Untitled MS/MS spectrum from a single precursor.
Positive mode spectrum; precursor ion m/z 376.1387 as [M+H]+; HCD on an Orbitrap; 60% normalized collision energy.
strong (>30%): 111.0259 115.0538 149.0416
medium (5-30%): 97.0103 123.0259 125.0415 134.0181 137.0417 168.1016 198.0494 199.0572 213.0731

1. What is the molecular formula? C20H25NO2S2
2. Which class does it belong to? Organoheterocyclic compounds > Piperidines > Piperidinecarboxylic acids and derivatives
3. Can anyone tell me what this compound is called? tiagabine
4. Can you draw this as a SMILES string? Cc1ccsc1C(=CCCN1CCCC(C(=O)O)C1)c1sccc1C
